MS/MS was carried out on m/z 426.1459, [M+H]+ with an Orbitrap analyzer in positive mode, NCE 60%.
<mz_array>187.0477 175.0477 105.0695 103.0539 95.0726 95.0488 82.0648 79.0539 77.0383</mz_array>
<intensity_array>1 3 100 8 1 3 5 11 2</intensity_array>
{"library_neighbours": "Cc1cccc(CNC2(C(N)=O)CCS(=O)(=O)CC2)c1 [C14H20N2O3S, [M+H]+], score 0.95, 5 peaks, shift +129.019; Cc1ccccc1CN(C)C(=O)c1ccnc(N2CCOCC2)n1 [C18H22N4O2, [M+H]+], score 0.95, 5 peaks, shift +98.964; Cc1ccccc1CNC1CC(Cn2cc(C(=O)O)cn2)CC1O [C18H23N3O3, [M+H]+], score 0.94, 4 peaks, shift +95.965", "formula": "C20H22F3N3O2S", "smiles": "C1C2C(CCN2S(=O)(=O)CCc2ccccc2)CN1c1ccc(C(F)(F)F)cn1"}
